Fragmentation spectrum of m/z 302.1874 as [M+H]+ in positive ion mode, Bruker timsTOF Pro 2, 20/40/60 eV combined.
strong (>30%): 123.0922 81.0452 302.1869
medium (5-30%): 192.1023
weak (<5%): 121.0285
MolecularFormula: C17H23N3O2. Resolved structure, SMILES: CC(C)n1ccnc1CN(C)CC1COc2ccccc2O1.
